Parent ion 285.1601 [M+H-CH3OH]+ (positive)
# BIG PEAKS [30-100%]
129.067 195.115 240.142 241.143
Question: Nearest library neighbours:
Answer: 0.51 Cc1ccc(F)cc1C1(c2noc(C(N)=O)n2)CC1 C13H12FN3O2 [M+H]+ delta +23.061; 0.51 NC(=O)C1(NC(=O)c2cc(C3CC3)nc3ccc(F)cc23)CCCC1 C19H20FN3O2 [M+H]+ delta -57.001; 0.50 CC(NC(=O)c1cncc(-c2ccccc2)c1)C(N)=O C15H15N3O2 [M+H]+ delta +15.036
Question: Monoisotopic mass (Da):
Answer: 316.1787
Question: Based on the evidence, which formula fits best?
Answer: C18H24N2O3
Question: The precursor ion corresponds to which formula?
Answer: C17H21N2O2+
Question: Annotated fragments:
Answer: 195.115 C10H15N2O2+, 129.067 C5H9N2O2+
Question: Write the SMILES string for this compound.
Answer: COc1ccccc1CC1CCCN1C(=O)CNC(=O)C1CC1
Question: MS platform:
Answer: Bruker timsTOF Pro 2
Question: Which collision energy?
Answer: 40 eV
Question: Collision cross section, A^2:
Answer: 169.6
